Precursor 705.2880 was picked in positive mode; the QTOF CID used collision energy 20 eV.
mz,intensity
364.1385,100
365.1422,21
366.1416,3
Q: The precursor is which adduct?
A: [2M+Na]+
Q: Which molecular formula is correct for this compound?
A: C17H19N5O3
